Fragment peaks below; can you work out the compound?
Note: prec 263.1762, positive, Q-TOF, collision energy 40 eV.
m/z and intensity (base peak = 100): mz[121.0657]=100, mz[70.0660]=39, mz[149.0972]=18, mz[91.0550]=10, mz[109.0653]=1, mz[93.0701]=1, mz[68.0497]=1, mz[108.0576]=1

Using [M+H]+, the arithmetic 263.1762 - 1.0073 gives 262.1689 Da for M.
Candidates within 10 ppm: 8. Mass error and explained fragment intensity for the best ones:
C8H22N8S +0.4 ppm, 94%
C12H23FN2O3 -1.3 ppm, 99%
C15H22N2O2 +3.0 ppm, 100%
C10H23ClN6 +6.3 ppm, 93%
C8H19FN8O +8.9 ppm, 41%
Taking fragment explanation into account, C15H22N2O2 ranks highest (+3.0 ppm; RDBE 6).
Main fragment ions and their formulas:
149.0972 C10H13O+, loss of C5H10N2O
121.0657 C8H9O+, loss of C7H14N2O
91.0550 C7H7+, loss of C8H16N2O2; benzyl/tropylium
70.0660 C4H8N+, loss of C11H15NO2; pyrrolinium (proline/pyrrolidine immonium)
Final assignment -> N-[1-(3-methoxyphenyl)propan-2-yl]pyrrolidine-2-carboxamide, C15H22N2O2, COc1cccc(CC(C)NC(=O)C2CCCN2)c1
